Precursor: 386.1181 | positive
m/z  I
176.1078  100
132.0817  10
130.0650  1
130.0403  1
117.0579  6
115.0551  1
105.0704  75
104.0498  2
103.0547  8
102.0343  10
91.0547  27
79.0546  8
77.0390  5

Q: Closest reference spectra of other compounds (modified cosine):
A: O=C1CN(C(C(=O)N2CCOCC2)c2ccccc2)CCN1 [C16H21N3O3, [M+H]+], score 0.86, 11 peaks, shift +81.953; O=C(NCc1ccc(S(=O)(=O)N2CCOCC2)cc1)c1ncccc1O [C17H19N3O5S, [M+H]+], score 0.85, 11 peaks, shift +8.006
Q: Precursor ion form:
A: [M+H]+
Q: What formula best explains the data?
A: C19H19N3O4S
Q: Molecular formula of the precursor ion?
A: C19H20N3O4S+
Q: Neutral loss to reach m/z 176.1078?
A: C8H6N2O3S
Q: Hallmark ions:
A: 91.0547 = benzyl/tropylium; 77.0390 = phenyl
Q: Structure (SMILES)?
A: O1CCN(C(=O)C(NS(=O)(=O)c2cccc(C#N)c2)c2ccccc2)CC1
Q: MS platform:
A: Bruker timsTOF Pro 2
Q: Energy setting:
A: 60 eV
Q: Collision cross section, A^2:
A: 187.0
